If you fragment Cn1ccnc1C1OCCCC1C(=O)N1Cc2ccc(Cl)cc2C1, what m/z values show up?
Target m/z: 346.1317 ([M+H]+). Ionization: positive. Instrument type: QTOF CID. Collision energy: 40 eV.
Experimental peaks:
109.0402 10 C5H5N2O+
111.0445 12 C6H7O2+
147.0923 12 C9H11N2+
149.1076 7 C9H13N2+
165.0666 10 C8H9N2O2+
175.0874 9 C10H11N2O+
180.0217 24 C9H7ClNO+
193.0979 100 C10H13N2O2+
CCS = 182.8
